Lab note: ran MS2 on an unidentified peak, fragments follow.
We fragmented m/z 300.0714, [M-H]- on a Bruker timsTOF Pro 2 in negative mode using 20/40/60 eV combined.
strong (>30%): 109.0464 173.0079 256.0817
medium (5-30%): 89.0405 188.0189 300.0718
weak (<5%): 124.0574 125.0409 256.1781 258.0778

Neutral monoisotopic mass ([M-H]-): 300.0714 + 1.0073 = 301.0787 Da
formula_candidates=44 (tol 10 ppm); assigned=C13H16FNO4S; error=+0.9 ppm; rdbe=6
Peak-by-peak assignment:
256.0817 C12H15FNO2S-, loss of carbon dioxide (CO2)
188.0189 C7H7FNO2S-, loss of C6H8O2
173.0079 C7H6FO2S-, loss of C6H9NO2
109.0464 C7H6F-, loss of C6H9NO4S
Substructure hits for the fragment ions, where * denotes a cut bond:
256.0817 *C1CN(S(=O)(=O)c2cc(C)cc(F)c2)CC1C
188.0189 *N(*)S(=O)(=O)c1cc(C)cc(F)c1
173.0079 *S(=O)(=O)c1cc(C)cc(F)c1
109.0464 *c1cc(C)cc(F)c1
The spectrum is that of rac-(3R,4R)-1-(3-fluoro-5-methylbenzenesulfonyl)-4-methylpyrrolidine-3-carboxylic acid, C13H16FNO4S, SMILES Cc1cc(F)cc(S(=O)(=O)N2CC(C)C(C(=O)O)C2)c1.
